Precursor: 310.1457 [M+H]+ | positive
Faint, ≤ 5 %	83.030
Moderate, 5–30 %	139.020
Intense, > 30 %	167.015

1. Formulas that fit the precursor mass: C11H24ClN5OS (-1.9 ppm), C16H20FNO4 (+2.5 ppm), C10H21FN5O3P (+5.9 ppm); 29 CHNOPSFCl formulas within 10 ppm
2. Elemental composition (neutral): C16H20FNO4
3. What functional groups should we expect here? carboxylic acid, amide, alcohol, benzene ring, pyrrolidine, aryl fluoride
4. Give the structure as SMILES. CCCC1(CO)CCN(C(=O)c2ccc(C(=O)O)cc2F)C1
5. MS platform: Bruker timsTOF Pro 2
6. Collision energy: 40 eV
7. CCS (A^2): 173.2
